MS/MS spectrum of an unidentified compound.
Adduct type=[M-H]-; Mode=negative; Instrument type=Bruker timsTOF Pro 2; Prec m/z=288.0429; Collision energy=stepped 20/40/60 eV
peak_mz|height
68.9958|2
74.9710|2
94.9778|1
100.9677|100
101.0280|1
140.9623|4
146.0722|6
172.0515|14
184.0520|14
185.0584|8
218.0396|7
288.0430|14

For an [M-H]- ion, the uncharged species has mass 288.0429 + 1.0073 = 289.0502 Da.
At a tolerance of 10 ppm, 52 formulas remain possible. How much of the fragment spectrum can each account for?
C14H12NO4P -0.8 ppm, 97%
C15H12ClNO3 -1.4 ppm, 97%
C11H10F3N3OS +1.8 ppm, 100%
C9H15F3NO2PS -4.0 ppm, 100%
Result: C11H10F3N3OS (+1.8 ppm, RDBE 7). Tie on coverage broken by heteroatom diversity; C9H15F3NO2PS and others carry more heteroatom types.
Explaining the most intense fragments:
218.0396 C10H8N3OS-, loss of CHF3
172.0515 C9H6N3O-, loss of C2H3F3S
146.0722 C8H8N3-, loss of C3HF3OS
140.9623 C3F3OS-, loss of C8H9N3
100.9677 CF3S-, loss of C10H9N3O
Putative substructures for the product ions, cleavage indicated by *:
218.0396 *SCC(=O)Nc1ccc(C)c2cn[nH]c12
172.0515 *C(=O)Nc1ccc(C)c2cn[nH]c12
146.0722 *Nc1ccc(C)c2cn[nH]c12
140.9623 *C(=O)CSC(F)(F)F
These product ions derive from FC(F)(F)SCC(=O)Nc1ccc(C)c2cn[nH]c12, molecular formula C11H10F3N3OS.
